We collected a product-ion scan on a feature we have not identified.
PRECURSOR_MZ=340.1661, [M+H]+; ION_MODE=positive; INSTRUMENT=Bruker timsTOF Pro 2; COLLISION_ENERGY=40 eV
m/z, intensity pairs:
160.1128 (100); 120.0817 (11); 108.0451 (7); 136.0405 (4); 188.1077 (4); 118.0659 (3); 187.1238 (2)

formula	C19H21N3O3
name	3-cyclopropyl-N-[1-(4-methylphenyl)-2-oxopiperidin-3-yl]-1,2-oxazole-4-carboxamide
smiles	C1CCN(c2ccc(C)cc2)C(=O)C1NC(=O)c1conc1C1CC1
